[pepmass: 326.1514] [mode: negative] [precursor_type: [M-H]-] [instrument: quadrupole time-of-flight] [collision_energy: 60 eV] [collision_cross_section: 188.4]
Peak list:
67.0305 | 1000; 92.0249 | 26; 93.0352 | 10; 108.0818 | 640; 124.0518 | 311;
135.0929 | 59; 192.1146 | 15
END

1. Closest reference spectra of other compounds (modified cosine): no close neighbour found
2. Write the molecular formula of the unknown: C18H21N3O3
3. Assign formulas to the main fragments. 135.0929 C8H11N2-; 124.0518 C5H6N3O-; 108.0818 C7H10N-; 67.0305 C3H3N2-
4. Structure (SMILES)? CN(Cc1ccc(C(=O)O)cc1)C(=O)c1ccnn1C1CCCC1
5. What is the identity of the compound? 4-{[1-(1-cyclopentyl-1H-pyrazol-5-yl)-N-methylformamido]methyl}benzoic acid
